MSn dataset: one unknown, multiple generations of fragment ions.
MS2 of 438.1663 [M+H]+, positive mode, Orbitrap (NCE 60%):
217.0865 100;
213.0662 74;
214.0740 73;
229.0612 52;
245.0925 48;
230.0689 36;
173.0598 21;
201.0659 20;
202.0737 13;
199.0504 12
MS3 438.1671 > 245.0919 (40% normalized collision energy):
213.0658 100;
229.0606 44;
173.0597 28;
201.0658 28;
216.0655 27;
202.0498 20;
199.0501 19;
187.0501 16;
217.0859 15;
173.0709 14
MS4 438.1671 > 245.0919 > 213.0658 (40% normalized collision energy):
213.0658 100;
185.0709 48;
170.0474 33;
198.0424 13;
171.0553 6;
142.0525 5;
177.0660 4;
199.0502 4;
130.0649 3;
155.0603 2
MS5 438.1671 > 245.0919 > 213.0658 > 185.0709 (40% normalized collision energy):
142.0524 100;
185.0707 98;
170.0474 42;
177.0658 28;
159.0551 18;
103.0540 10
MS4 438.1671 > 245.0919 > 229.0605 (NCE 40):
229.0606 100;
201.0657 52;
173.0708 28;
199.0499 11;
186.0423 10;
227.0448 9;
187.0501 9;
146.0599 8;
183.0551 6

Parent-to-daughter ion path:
C23H24N3O6+ -(C10H11NO3)-> C13H13N2O3+ -(CH4O)-> C12H9N2O2+ -(CO)-> C11H9N2O+
C23H24N3O6+ -(C10H11NO3)-> C13H13N2O3+ -(CH4)-> C12H9N2O3+
FORMULA	C23H23N3O6
SMILES	COc1ccc(-c2ccc(=O)n(CC(=O)NC(Cc3ccccc3)C(=O)O)n2)cc1OC
